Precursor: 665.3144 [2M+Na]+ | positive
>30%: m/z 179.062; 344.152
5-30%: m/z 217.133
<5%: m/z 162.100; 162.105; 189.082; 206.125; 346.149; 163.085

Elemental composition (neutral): C15H23N5OS. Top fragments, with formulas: 344.152 C15H23N5NaOS+, 179.062 C7H12N2NaS+, 162.100 C7H13N3Na+. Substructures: urea, pyrazole, thiazole. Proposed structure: CCn1nc(C)c(NC(=O)NCCc2nc(C)c(C)s2)c1C. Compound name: 1-[2-(4,5-dimethyl-1,3-thiazol-2-yl)ethyl]-3-(1-ethyl-3,5-dimethyl-1H-pyrazol-4-yl)urea. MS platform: Bruker timsTOF Pro 2. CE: 60 eV. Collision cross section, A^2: 265.8.
